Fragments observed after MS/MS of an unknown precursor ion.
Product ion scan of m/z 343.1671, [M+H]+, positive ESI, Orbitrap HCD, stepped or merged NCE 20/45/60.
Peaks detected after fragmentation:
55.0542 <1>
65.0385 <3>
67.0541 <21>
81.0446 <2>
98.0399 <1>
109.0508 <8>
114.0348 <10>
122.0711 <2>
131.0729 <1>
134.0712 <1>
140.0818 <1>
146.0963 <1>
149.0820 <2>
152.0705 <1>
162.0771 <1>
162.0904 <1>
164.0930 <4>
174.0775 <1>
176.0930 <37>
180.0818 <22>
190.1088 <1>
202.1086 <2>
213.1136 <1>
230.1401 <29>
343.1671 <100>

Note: [M+H]+ assumed; M = 343.1671 - 1.0073 = 342.1598 Da.
With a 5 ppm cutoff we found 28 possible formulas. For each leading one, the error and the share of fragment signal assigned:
C9H23FN8O3S +0.1 ppm, 62%
C20H18N6 +1.5 ppm, 78%
C17H19FN6O -1.8 ppm, 99%
C12H22N8O2S +3.5 ppm, 79%
In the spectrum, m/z 180.0818 is attributed to C10H11FNO+ from C17H19FN6O, which C12H22N8O2S cannot reproduce.
Formula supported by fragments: C17H19FN6O, -1.8 ppm, RDBE 11.
Given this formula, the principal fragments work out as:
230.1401 C12H16N5+, loss of C5H4FNO
180.0818 C10H11FNO+, loss of C7H9N5
176.0930 C8H10N5+, loss of C9H10FNO
164.0930 C7H10N5+, loss of C10H10FNO
114.0348 C5H5FNO+, loss of C12H15N5
67.0541 C5H7+, loss of C12H13FN6O
65.0385 C5H5+, loss of C12H15FN6O
Structural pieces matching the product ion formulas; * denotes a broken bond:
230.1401 *CC1CCN(c2c(C)c(C)nc3ncnn23)C1
180.0818 *CCC(C*)COc1ccc(F)cn1
164.0930 *N(*)c1c(C)c(C)nc2ncnn12
114.0348 *Oc1ccc(F)cn1
Taken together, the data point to Cc1nc2ncnn2c(N2CCC(COc3ccc(F)cn3)C2)c1C (C17H19FN6O).
